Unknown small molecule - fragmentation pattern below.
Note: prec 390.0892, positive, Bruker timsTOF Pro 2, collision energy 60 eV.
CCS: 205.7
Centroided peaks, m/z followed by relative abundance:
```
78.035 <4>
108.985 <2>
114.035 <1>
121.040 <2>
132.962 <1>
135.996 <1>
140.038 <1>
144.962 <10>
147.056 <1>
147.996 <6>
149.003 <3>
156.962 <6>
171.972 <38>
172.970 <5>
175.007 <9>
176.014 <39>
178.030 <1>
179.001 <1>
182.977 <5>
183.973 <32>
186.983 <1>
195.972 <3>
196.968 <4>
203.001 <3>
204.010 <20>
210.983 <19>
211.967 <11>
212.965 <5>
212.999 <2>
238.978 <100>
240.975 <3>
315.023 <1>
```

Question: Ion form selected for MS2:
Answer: [M+H]+
Question: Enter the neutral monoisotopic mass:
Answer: 389.0810
Question: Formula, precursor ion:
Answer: C18H18Cl2N5O+
Question: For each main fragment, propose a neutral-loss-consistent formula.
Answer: 238.978 C10H5Cl2N2O+, 210.983 C9H5Cl2N2+, 175.007 C9H4ClN2+, 144.962 C6H3Cl2+, 78.035 C5H4N+
Question: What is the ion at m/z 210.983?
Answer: C9H5Cl2N2+
Question: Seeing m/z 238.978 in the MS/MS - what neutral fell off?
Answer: C8H13N3
Question: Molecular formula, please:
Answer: C18H17Cl2N5O
Question: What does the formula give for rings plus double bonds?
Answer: 12
Question: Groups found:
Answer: amide; tertiary amine; benzene ring; pyridine; pyrazole; aryl chloride
Question: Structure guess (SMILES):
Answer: CN(C)Cc1ccnc(NC(=O)c2cnn(-c3ccc(Cl)cc3Cl)c2)c1
